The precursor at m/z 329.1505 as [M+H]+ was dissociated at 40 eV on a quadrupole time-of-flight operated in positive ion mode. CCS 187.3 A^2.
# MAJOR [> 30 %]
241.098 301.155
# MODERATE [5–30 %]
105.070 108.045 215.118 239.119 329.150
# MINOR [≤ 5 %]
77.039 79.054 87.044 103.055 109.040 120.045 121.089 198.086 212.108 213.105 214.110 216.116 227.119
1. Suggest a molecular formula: C18H20N2O4
2. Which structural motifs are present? amide, benzene ring, pyridine
3. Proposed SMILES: Cc1ccc(Oc2ccc(NC(=O)C3COCCO3)cn2)cc1C
4. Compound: N-[6-(3,4-dimethylphenoxy)pyridin-3-yl]-1,4-dioxane-2-carboxamide
